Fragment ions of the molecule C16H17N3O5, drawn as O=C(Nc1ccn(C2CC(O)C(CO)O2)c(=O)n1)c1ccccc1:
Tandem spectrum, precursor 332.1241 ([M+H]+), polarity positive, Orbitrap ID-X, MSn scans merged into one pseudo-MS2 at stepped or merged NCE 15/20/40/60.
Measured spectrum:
[51.0229, 28], [53.0385, 3], [77.0385, 39], [95.0490, 23], [105.0333, 100], [216.0768, 55]
